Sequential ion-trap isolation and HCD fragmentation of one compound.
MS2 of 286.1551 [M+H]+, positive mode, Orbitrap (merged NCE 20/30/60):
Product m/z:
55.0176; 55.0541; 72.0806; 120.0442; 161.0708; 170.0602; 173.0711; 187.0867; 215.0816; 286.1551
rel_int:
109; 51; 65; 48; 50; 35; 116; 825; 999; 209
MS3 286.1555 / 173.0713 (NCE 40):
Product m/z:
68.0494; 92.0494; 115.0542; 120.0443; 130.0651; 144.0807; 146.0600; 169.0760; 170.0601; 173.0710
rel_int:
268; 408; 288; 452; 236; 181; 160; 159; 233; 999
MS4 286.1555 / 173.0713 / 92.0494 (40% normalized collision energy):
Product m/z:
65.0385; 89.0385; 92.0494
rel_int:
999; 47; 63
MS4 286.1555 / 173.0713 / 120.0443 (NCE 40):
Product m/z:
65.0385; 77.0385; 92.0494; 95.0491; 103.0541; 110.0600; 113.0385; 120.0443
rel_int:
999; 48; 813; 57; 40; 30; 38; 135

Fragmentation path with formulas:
C16H20N3O2+, minus C6H11NO gives C10H9N2O+, minus C4H3NO gives C6H6N+
C16H20N3O2+, minus C6H11NO gives C10H9N2O+, minus C3H3N gives C7H6NO+
Formula: C16H19N3O2
Smiles: CC1CC1NC(=O)CCCc1nc2ccccc2c(=O)[nH]1
